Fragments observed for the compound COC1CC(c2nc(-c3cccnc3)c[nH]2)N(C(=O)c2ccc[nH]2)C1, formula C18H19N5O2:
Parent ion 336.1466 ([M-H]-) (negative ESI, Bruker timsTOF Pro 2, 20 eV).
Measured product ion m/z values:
336.1468   100 C18H18N5O2-
304.1205   50 C17H14N5O-
109.0400   36 C5H5N2O-
243.1249   35 C13H15N4O-
211.0989   26 C12H11N4-
226.0983   3 C13H12N3O-
184.0875   3 C11H10N3-
